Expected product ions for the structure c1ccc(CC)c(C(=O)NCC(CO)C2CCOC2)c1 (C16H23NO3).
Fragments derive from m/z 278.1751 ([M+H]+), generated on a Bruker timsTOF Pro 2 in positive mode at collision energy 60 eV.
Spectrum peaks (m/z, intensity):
133.0659 22 C9H9O+
115.0549 23 C9H7+
105.0707 100 C8H9+
103.0549 72 C8H7+
91.0552 11 C7H7+
79.0550 63 C6H7+
77.0394 79 C6H5+
CCS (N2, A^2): 164.3
